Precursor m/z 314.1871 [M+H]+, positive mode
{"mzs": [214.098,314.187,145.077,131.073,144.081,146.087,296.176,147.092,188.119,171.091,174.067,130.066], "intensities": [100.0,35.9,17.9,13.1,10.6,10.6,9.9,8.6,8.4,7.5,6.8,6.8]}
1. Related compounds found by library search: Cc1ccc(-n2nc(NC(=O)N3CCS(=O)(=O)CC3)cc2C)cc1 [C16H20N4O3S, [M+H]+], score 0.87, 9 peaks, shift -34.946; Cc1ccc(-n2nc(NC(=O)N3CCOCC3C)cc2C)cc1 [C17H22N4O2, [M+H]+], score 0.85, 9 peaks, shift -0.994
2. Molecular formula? C18H23N3O2
3. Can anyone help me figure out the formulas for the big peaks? 296.176 C18H22N3O+, 214.098 C12H12N3O+, 188.119 C11H14N3+, 174.067 C9H8N3O+, 171.091 C11H11N2+
4. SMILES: Cc1ccc(-n2nc(NC(=O)C(C)(O)C3CCC3)cc2C)cc1
5. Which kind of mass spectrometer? Bruker timsTOF Pro 2
6. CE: stepped 20/40/60 eV
7. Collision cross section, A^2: 183.0
